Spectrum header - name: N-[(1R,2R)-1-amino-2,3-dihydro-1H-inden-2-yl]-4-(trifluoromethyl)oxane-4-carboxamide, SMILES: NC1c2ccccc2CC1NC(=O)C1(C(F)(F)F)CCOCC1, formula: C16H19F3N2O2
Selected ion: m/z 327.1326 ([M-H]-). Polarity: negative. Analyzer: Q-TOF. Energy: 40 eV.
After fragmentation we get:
s, above 30% of base peak | 145.077 [C9H9N2-], 173.073
m, 5-30% | 93.036, 113.040 [C6H6FO-], 267.115 [C16H15N2O2-], 327.132 [C16H18F3N2O2-]
w, below 5% | 118.065 [C8H8N-], 222.080
